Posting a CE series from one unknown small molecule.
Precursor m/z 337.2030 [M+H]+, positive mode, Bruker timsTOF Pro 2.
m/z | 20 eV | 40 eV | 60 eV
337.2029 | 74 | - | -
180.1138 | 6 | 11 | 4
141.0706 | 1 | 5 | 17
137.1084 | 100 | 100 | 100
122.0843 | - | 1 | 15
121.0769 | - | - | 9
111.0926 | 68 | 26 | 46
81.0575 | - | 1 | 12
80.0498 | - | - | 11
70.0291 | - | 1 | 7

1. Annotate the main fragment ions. 180.1138 C9H14N3O+, 141.0706 C11H9+, 137.1084 C8H13N2+, 122.0843 C7H10N2+, 111.0926 C6H11N2+, 80.0498 C5H6N+
2. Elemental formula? C20H24N4O
3. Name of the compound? 1-[(naphthalen-2-yl)methyl]-3-[1-(1,3,5-trimethyl-1H-pyrazol-4-yl)ethyl]urea
4. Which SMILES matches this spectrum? Cc1nn(C)c(C)c1C(C)NC(=O)NCc1ccc2ccccc2c1
